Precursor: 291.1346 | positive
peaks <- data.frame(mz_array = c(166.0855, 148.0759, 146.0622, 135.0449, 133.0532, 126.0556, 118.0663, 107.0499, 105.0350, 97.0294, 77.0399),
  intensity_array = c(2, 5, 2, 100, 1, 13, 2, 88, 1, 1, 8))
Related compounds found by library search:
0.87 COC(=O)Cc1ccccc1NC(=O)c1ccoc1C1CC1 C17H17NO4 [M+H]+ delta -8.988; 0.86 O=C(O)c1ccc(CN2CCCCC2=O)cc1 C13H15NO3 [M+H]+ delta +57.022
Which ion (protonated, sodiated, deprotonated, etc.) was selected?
[M+H]+
Empirical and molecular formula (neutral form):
C15H18N2O4
Major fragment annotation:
148.0759 C9H10NO+; 135.0449 C8H7O2+; 126.0556 C6H8NO2+; 107.0499 C7H7O+; 77.0399 C6H5+
Give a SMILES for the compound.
CNC(=O)C1(C(=O)N(C)Cc2ccc(C(=O)O)cc2)CC1
Common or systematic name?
4-({N-methyl-1-[1-(methylcarbamoyl)cyclopropyl]formamido}methyl)benzoic acid
MS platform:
Bruker timsTOF Pro 2
Which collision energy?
40 eV
CCS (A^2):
166.9
